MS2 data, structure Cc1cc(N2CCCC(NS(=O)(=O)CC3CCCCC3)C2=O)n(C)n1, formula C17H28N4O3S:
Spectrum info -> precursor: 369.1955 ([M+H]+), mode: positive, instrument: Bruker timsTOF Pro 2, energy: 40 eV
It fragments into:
(369.196,82)[C17H29N4O3S+] (208.132,36) (207.124,35)[C10H15N4O+] (192.114,7)[C10H14N3O+] (180.104,7) (179.130,16)[C9H15N4+] (164.119,100)[C9H14N3+] (161.039,7) (153.126,13) (138.067,11)[C6H8N3O+] (137.096,25) (136.088,5)[C7H10N3+] (124.088,65)[C6H10N3+] (123.092,9)[C7H11N2+] (113.072,35)[C5H9N2O+] (112.087,8)[C5H10N3+] (111.080,16) (110.084,5) (110.072,5)[C5H8N3+] (96.069,4)[C5H8N2+]
CCS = 192.6
